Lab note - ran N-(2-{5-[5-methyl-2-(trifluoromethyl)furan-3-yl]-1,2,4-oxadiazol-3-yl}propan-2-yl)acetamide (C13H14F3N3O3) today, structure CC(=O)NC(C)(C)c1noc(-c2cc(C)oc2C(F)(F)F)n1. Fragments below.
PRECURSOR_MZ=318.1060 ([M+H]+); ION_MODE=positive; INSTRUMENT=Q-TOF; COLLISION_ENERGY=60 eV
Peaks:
**Tall (over 30%)** 177.016 / 149.021 [C6H4F3O+] / 121.026 [C5H4F3+] / 101.020 [C5H3F2+]
**Medium (5 to 30%)** 127.019 / 99.025 / 79.018 / 75.005 / 71.030
**Short (up to 5%)** 179.025 [C8H4FN2O2+] / 134.024 / 95.011 / 68.995 [CF3+]
